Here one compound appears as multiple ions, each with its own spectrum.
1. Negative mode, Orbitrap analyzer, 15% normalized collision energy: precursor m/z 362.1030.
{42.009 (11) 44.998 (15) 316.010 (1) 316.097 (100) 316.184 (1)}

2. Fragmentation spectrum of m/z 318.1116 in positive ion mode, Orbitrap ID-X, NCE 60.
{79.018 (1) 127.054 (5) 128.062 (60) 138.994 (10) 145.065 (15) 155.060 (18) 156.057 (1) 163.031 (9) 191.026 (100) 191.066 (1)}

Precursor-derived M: 317.1048 from 362.1030 as [M+HCOO]-, 317.1043 from 318.1116 as [M+H]+.
{"formula": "C15H16ClN5O", "fragments": "from the [M+H]+ precursor, 191.026 C11H8ClO+, 163.031 C10H8Cl+, 145.065 C10H9O+, 128.062 C10H8+, 127.054 C10H7+", "smiles": "c1(NCc2ccc(-c3ccccc3Cl)o2)nnnn1CCC", "name": "N-{[5-(2-chlorophenyl)furan-2-yl]methyl}-1-propyl-1H-tetrazol-5-amine"}
